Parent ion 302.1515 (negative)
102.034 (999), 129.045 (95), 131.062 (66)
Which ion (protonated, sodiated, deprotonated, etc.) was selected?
[M+HCOO]-
Q: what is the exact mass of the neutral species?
257.1528
Which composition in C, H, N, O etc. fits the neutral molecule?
C15H19N3O
Which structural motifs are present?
nitrile; urea; benzene ring
Molecular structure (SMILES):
C=CCC(CC)NC(=O)NCc1cccc(C#N)c1
Which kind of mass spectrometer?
Bruker timsTOF Pro 2
Collision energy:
60 eV
Collision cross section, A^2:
175.7
